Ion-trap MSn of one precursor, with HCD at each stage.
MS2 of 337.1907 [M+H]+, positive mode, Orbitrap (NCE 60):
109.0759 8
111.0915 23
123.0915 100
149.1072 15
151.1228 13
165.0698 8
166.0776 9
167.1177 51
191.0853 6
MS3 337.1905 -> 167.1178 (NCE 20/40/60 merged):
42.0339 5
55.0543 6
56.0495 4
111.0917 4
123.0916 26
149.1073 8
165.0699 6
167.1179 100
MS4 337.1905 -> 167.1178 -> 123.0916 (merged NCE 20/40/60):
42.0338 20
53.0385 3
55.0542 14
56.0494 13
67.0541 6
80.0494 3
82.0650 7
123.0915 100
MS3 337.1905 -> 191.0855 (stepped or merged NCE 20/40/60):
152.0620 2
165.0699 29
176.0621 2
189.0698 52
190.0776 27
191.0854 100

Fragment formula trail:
C21H25N2O2+ -(C12H10O)-> C9H15N2O+ -(C2H4O)-> C7H11N2+
C21H25N2O2+ -(C6H14N2O2)-> C15H11+
formula: C21H24N2O2
smiles: Cc1nn(CC(O)COc2ccc(-c3ccccc3)cc2)c(C)c1C
